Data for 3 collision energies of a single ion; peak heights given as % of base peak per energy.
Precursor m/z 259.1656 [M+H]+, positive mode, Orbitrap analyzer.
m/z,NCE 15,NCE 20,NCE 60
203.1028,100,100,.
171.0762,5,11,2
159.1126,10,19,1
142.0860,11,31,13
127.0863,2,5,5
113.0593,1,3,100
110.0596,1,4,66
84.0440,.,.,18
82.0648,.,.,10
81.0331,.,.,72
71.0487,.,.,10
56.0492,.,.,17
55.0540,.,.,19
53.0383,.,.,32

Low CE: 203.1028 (C8H15N2O4+) most intense. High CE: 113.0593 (C6H9O2+) most intense.
fragments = 203.1028 C8H15N2O4+, 171.0762 C7H11N2O3+, 159.1126 C7H15N2O2+, 142.0860 C7H12NO2+, 113.0593 C6H9O2+, 110.0596 C6H8NO+, 84.0440 C4H6NO+, 81.0331 C5H5O+
formula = C12H22N2O4
smiles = COC(=O)C1CNCCC1NC(=O)OC(C)(C)C
